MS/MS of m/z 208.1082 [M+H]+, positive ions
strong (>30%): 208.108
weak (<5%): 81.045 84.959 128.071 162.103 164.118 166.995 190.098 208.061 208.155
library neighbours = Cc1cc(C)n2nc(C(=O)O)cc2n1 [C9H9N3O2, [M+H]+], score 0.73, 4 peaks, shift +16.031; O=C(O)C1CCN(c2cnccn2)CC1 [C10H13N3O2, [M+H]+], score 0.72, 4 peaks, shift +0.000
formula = C10H13N3O2
groups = carboxylic acid, piperidine
smiles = O=C(O)C1CCCN(c2cnccn2)C1
instrument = Orbitrap ID-X
collision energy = NCE 20%
